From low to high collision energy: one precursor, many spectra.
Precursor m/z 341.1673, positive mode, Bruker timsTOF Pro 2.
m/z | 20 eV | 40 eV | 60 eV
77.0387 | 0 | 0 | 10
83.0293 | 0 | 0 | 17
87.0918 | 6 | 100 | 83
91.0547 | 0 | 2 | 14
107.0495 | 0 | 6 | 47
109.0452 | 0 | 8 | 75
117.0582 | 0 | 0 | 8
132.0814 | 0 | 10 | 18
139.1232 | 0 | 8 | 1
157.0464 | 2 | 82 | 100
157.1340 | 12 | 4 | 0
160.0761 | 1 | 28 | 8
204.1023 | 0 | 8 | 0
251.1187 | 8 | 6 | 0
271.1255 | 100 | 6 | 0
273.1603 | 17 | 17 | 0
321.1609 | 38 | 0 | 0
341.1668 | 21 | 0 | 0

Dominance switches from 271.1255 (C13H17F2N2O2+) to 157.0464 (C8H7F2O+) across the collision energy range.
Name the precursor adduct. [M+H]+. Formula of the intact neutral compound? C17H22F2N2O3. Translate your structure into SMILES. CC(C)C(=O)N1CCN(C(=O)Cc2cccc(OC(F)F)c2)CC1. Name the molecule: 1-(4-{2-[3-(difluoromethoxy)phenyl]acetyl}piperazin-1-yl)-2-methylpropan-1-one.
